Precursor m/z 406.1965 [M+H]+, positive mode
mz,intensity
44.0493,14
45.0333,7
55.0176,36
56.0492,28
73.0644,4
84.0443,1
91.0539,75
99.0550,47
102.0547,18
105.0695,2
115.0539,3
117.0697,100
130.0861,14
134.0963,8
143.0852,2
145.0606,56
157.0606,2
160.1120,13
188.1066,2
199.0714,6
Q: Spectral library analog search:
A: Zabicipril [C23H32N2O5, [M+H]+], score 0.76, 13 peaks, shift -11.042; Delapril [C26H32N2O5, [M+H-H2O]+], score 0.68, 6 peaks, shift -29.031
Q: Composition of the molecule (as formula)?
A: C20H27N3O6
Q: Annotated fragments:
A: 145.0606 C5H9N2O3+, 117.0697 C9H9+, 102.0547 C4H8NO2+, 99.0550 C4H7N2O+, 91.0539 C7H7+, 56.0492 C3H6N+, 55.0176 C3H3O+, 44.0493 C2H6N+
Q: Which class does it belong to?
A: Amino acids, peptides, and analogues
Q: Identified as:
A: imidapril
Q: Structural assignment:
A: CCOC(=O)C(CCc1ccccc1)NC(C)C(=O)N1C(=O)N(C)CC1C(=O)O
Q: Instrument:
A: Orbitrap ID-X
Q: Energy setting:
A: NCE 60
